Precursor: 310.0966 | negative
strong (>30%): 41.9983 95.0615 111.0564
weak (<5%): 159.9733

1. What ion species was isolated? [M-H]-
2. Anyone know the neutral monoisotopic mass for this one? 311.1037
3. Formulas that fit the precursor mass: C11H21NO7S (0.0 ppm), C14H18ClN3O3 (+0.7 ppm), C9H15F2N5O5 (-0.8 ppm), C12H20ClF2N3S (+1.4 ppm), C9H19Cl2N7O (+3.4 ppm); 19 CHNOPSFCl formulas within 5 ppm
4. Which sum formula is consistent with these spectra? C14H18ClN3O3
5. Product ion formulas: 111.0564 C5H7N2O-, 95.0615 C5H7N2-, 41.9983 CNO-
6. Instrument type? Orbitrap ID-X
7. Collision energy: 45% (normalized)
